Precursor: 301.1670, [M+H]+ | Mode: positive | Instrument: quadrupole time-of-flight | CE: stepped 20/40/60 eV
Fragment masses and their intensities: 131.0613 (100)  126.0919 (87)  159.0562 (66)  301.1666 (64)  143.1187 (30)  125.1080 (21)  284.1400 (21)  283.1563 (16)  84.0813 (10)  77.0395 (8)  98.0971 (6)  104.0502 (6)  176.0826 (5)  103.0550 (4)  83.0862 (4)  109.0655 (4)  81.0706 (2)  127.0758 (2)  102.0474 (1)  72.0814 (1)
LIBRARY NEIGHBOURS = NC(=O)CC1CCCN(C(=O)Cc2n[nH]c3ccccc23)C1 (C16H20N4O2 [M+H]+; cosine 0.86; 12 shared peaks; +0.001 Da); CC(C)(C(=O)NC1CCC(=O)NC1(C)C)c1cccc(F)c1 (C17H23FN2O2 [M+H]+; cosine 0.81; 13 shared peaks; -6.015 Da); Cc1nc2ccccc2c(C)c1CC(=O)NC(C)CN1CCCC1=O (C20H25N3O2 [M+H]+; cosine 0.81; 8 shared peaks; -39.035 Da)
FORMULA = C16H20N4O2
FRAGMENTS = 159.0562 C9H7N2O+, 143.1187 C7H15N2O+, 131.0613 C8H7N2+, 126.0919 C7H12NO+, 125.1080 C7H13N2+
DIAGNOSTIC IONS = 84.0813 = tetrahydropyridinium (piperidine type); 77.0395 = phenyl
NAME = N-(2,2-dimethyl-6-oxopiperidin-3-yl)-2-(1H-indazol-6-yl)acetamide
SMILES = CC1(C)NC(=O)CCC1NC(=O)Cc1ccc2cn[nH]c2c1
